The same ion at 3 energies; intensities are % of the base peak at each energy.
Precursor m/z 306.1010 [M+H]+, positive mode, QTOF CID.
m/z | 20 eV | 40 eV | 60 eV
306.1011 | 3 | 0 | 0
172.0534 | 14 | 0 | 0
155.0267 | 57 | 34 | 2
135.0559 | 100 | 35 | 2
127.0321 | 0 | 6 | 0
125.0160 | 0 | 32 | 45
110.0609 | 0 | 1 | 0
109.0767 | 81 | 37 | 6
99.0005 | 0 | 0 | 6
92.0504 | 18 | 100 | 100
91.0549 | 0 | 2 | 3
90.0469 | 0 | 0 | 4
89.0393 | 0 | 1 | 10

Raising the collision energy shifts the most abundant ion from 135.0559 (C7H7N2O+) to 92.0504 (C6H6N+).
Q: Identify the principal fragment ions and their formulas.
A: 172.0534 C8H11ClNO+, 155.0267 C8H8ClO+, 135.0559 C7H7N2O+, 125.0160 C7H6Cl+, 109.0767 C6H9N2+, 92.0504 C6H6N+, 89.0393 C7H5+
Q: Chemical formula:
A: C15H16ClN3O2
Q: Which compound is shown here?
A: 3-[(2-chloro-6-methoxyphenyl)methyl]-1-[(pyridin-2-yl)methyl]urea
Q: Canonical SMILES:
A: COc1cccc(Cl)c1CNC(=O)NCc1ccccn1
